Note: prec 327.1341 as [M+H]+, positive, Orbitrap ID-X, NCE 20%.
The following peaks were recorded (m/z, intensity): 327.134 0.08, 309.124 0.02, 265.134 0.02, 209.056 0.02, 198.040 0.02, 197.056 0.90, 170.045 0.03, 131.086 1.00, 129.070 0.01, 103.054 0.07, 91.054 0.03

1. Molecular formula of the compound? C18H18N2O4
2. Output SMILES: COc1cc(C(=O)O)nc(C(=O)NCC2(c3ccccc3)CC2)c1
